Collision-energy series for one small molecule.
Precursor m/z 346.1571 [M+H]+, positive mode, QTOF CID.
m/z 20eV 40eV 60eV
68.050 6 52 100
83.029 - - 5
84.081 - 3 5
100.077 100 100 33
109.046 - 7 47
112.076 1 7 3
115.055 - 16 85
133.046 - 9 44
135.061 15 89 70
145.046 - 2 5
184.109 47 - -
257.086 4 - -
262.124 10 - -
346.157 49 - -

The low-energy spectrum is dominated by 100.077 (C5H10NO+), the high-energy spectrum by 68.050 (C4H6N+).
1. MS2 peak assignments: 135.061 C9H8F+, 133.046 C9H6F+, 109.046 C7H6F+, 100.077 C5H10NO+, 68.050 C4H6N+
2. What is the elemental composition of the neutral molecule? C18H20FN3O3
3. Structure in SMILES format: COC1CC(c2nc(C)no2)N(C(=O)CC=Cc2cccc(F)c2)C1
4. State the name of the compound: 4-(3-fluorophenyl)-1-[(2R,4R)-4-methoxy-2-(3-methyl-1,2,4-oxadiazol-5-yl)pyrrolidin-1-yl]but-3-en-1-one
